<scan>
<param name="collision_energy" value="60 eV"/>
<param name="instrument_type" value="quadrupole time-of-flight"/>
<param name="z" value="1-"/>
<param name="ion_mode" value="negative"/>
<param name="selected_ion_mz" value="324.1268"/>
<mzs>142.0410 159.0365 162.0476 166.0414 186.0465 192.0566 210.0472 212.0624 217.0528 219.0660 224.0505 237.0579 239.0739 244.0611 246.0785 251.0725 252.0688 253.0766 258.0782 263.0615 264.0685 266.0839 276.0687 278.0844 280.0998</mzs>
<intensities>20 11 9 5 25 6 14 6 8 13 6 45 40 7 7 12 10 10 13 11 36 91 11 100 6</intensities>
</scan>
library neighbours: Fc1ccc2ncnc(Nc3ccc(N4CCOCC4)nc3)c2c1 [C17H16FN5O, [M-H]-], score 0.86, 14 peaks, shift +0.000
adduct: [M-H]-
candidate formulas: C17H16FN5O (+0.6 ppm), C9H20FN7O3S (+2.6 ppm), C15H21FN3O2P (-4.5 ppm), C12H22F2N3O3P (-8.0 ppm); 39 CHNOPSFCl formulas within 10 ppm
formula: C17H16FN5O
fragments: 278.0844 C15H9FN5-, 266.0839 C14H9FN5-, 264.0685 C14H7FN5-, 239.0739 C13H8FN4-, 237.0579 C13H6FN4-
smiles: Fc1cccc2c(Nc3ccc(N4CCOCC4)nc3)ncnc12
name: 8-fluoro-N-[6-(morpholin-4-yl)pyridin-3-yl]quinazolin-4-amine
